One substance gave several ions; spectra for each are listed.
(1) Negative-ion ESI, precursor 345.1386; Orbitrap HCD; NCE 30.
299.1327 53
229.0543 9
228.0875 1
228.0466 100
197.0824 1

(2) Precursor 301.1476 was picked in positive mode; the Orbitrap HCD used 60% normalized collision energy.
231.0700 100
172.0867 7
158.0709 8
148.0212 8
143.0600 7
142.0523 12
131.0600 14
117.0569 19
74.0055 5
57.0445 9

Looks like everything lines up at 300.1404 from 345.1386 as [M+HCOO]-, 300.1403 from 301.1476 as [M+H]+ neutral.
Question: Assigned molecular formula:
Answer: C16H20N4S
Question: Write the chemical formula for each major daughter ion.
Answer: from the [M+H]+ precursor, 231.0700 C11H11N4S+; 117.0569 C8H7N+
Question: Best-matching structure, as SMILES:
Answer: CC(C)CCSc1nnc(-c2c[nH]c3ccccc23)n1C
